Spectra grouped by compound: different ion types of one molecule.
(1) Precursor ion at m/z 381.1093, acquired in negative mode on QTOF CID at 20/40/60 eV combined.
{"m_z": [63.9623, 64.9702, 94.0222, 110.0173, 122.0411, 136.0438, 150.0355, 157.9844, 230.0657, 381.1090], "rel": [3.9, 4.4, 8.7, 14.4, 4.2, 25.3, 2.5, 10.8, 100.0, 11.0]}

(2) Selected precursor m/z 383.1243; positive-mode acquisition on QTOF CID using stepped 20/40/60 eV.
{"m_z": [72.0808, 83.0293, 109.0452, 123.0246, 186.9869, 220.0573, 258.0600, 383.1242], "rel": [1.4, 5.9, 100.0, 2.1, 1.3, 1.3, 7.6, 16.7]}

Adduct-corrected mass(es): 382.1166 from 381.1093 as [M-H]-; 382.1170 from 383.1243 as [M+H]+.
Suggest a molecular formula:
C18H20F2N2O3S
Note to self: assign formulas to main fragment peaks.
from the [M-H]- precursor, 230.0657 C10H13FNO2S-; 157.9844 C6H3FO2S-; 136.0438 C4H10NO2S-; 94.0222 C6H3F-; 64.9702 HO2S-
Suggested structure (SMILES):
CCN(CC)S(=O)(=O)c1ccc(F)c(C(=O)NCc2ccc(F)cc2)c1
